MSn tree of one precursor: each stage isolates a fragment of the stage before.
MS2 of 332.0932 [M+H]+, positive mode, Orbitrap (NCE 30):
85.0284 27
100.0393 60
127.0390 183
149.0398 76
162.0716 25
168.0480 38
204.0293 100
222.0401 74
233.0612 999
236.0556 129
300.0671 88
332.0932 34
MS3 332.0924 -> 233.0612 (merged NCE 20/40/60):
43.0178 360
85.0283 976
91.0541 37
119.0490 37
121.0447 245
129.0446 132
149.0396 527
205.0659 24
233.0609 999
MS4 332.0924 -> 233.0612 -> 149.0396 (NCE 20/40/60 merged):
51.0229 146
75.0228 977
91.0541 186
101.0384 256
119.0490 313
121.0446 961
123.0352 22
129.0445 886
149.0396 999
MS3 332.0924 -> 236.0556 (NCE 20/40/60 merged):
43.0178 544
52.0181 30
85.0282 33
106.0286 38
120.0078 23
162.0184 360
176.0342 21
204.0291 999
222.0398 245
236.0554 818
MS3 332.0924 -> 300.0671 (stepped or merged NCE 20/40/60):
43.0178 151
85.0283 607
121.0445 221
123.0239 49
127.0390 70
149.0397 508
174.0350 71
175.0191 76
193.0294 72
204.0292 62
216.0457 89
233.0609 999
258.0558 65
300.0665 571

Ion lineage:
C17H15FNO5+ -(C4H5NO2)-> C13H10FO3+ -(C4H4O2)-> C9H6FO+
C17H15FNO5+ -(C6H5F)-> C11H10NO5+
C17H15FNO5+ -(CH4O)-> C16H11FNO4+
Formula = C17H14FNO5
Smiles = COC(=O)C1=C(N)Oc2cc(C)oc(=O)c2C1c1ccccc1F
